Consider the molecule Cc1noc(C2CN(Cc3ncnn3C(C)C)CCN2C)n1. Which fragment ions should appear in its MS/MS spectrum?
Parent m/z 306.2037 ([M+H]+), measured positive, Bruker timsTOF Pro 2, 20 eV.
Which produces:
98.084: 17% [C5H10N2+]
111.092: 26% [C6H11N2+]
195.124: 7% [C9H15N4O+]
222.172: 100% [C11H20N5+]
306.204: 3% [C14H24N7O+]
Ion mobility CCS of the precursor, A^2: 170.8
